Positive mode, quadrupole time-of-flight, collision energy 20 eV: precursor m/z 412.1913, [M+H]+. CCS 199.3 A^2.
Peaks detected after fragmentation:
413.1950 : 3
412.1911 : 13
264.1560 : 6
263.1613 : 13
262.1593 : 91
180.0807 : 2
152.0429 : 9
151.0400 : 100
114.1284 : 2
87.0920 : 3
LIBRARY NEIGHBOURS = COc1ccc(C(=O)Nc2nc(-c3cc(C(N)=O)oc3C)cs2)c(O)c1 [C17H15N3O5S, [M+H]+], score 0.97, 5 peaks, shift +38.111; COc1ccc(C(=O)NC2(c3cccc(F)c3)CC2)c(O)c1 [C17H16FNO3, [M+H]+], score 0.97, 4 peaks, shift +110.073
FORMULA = C19H29N3O5S
SMILES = COc1ccc(C(=O)N2CCN(S(=O)(=O)N(C)C3CCCCC3)CC2)c(O)c1
NAME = N-cyclohexyl-4-(2-hydroxy-4-methoxybenzoyl)-N-methylpiperazine-1-sulfonamide
